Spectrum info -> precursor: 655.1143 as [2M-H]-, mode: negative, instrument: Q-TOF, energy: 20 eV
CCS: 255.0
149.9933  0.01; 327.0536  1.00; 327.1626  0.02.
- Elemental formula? C13H11F3N4OS
- Write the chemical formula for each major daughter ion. 327.0536 C13H10F3N4OS-
